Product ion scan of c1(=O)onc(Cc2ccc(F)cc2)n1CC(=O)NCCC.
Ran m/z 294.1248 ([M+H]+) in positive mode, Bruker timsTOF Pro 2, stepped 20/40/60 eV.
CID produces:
BIG PEAKS (over 30%)	109.046 [C7H6F+] 135.049 163.067 [C9H8FN2+]
MID-SIZE PEAKS (5 to 30%)	83.030 108.038 [C7H5F+] 124.056 146.041 150.059 [C8H7FN2+] 190.078 191.062 [C10H8FN2O+] 207.056 [C10H8FN2O2+] 294.125 [C14H17FN3O3+]
SMALL PEAKS (up to 5%)	122.041 149.052 [C8H6FN2+] 234.067 [C11H9FN3O2+] 250.136 [C13H17FN3O+]
Ion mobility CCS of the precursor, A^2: 159.2
